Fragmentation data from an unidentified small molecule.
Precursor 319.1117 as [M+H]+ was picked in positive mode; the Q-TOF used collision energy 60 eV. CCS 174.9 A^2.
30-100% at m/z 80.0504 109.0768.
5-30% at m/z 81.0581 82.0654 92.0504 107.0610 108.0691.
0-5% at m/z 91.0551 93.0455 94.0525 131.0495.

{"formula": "C16H18N2O3S", "groups": "sulfonamide; benzene ring; pyridine", "smiles": "Cc1cncc(NS(=O)(=O)c2cccc3c2OC(C)(C)C3)c1"}
